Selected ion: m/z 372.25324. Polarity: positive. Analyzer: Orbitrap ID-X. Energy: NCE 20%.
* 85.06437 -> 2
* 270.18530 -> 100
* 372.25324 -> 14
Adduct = [M+H]+
Neutral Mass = 371.2460
Formula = C23H33NO3
Fragments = 270.18530 C18H24NO+
Smiles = O=C(C1CCC(OCC2CCCO2)CC1)N1CCC(c2ccccc2)CC1
